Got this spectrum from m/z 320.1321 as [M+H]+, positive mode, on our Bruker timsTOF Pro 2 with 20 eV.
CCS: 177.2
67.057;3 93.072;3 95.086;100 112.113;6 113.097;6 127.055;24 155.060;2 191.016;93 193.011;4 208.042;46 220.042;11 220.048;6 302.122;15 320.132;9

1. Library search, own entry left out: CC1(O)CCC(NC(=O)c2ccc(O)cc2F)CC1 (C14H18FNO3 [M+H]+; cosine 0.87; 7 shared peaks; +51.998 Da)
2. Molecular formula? C17H21NO3S
3. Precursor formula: C17H22NO3S+
4. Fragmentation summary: 302.122 C17H20NO2S+, 208.042 C10H10NO2S+, 191.016 C10H7O2S+, 127.055 C10H7+, 95.086 C7H11+
5. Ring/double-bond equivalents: 8
6. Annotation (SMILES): O=S(=O)(NCC1CCCC(O)C1)c1ccc2ccccc2c1
